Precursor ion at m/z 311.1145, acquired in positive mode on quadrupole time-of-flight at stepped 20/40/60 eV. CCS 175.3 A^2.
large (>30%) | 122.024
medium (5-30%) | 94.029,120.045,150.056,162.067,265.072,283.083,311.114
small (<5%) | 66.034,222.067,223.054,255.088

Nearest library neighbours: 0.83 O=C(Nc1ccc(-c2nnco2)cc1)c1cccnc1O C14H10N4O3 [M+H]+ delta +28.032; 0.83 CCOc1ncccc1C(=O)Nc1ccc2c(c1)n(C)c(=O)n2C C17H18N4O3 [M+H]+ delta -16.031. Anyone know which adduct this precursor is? [M+H]+. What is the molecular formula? C16H14N4O3. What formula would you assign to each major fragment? 283.083 C14H11N4O3+; 265.072 C14H9N4O2+; 255.088 C13H11N4O2+; 162.067 C8H8N3O+; 150.056 C8H8NO2+; 122.024 C6H4NO2+; 120.045 C7H6NO+; 94.029 C5H4NO+. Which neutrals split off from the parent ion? C2H4 (ethylene) to 283.083, C2H6O (ethanol) to 265.072. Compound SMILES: CCOc1ncccc1C(=O)Nc1ccc(-c2nnco2)cc1. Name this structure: 2-ethoxy-N-[4-(1,3,4-oxadiazol-2-yl)phenyl]pyridine-3-carboxamide.
